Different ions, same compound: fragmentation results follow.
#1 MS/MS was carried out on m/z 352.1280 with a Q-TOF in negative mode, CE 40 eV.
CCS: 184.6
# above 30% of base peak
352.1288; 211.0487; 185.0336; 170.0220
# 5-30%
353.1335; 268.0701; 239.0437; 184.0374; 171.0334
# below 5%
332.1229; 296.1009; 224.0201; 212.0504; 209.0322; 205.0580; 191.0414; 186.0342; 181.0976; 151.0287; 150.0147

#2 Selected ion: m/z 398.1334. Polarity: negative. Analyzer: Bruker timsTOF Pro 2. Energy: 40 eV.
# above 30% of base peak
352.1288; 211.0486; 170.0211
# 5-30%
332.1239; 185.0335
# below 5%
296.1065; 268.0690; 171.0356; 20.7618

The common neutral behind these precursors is 353.1353 from 352.1280 as [M-H]-; 353.1352 from 398.1334 as [M+HCOO]-.
- What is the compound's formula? C17H18F3N3O2
- Identify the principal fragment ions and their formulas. from the [M-H]- precursor, 239.0437 C11H6F3N2O-; 211.0487 C10H6F3N2-; 185.0336 C8H4F3N2-; 184.0374 C9H5F3N-; 170.0220 C8H3F3N-
- SMILES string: C1(N2CCC(Nc3ccc(C#N)c(C(F)(F)F)c3)C2=O)CCOCC1
